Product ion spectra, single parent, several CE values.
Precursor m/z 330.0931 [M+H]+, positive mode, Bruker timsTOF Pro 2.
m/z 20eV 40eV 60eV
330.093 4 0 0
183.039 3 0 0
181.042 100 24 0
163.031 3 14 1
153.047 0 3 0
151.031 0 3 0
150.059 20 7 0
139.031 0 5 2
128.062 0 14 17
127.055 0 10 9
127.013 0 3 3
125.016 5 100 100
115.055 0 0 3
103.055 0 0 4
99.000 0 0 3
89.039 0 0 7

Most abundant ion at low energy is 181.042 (C10H10ClO+); at high energy it is 125.016 (C7H6Cl+).
- Which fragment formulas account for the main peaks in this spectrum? 181.042 C10H10ClO+; 163.031 C10H8Cl+; 150.059 C5H12NO2S+; 128.062 C10H8+; 125.016 C7H6Cl+
- Write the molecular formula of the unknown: C15H20ClNO3S
- SMILES: C(CC(=O)NC1CCS(=O)(=O)C1C)Cc1ccc(Cl)cc1
- What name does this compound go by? 4-(4-chlorophenyl)-N-[(2S,3S)-2-methyl-1,1-dioxo-1lambda6-thiolan-3-yl]butanamide
